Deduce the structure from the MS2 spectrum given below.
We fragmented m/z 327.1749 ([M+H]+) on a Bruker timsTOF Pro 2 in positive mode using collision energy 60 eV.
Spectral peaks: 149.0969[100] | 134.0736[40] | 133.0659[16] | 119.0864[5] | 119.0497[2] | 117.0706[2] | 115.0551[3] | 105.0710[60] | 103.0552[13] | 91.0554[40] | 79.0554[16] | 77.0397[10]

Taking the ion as [M+H]+, the neutral mass is 327.1749 - 1.0073 = 326.1676 Da.
Within 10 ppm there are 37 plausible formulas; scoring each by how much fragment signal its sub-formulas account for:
C24H22O +1.7 ppm, 100%
C21H23FO2 -1.8 ppm, 100%
C16H26N2O3S +3.7 ppm, 100%
C18H24F2O3 -5.3 ppm, 100%
C13H22N6O4 -8.1 ppm, 100%
Peak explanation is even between C16H26N2O3S and C24H22O. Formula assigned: C16H26N2O3S (+3.7 ppm, RDBE 5).
How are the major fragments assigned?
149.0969 C10H13O+, loss of C6H14N2O2S
134.0736 C9H10O+, loss of C7H17N2O2S
133.0659 C9H9O+, loss of C7H18N2O2S
119.0864 C9H11+, loss of C7H16N2O3S
105.0710 C8H9+, loss of C8H18N2O3S
103.0552 C8H7+, loss of C8H20N2O3S
91.0554 C7H7+, loss of C9H20N2O3S; benzyl/tropylium
77.0397 C6H5+, loss of C10H22N2O3S; phenyl
Structural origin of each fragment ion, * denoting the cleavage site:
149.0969 *Cc1cc(C)c(OC)c(C)c1
134.0736 *c1cc(C)c(OC)c(C)c1
133.0659 *c1cc(C)c(OC)c(C)c1
119.0864 *Cc1cc(C)c(*)c(C)c1
Our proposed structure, CCNS(=O)(=O)C1CCN(Cc2cc(C)c(OC)c(C)c2)C1, matches the formula C16H26N2O3S.
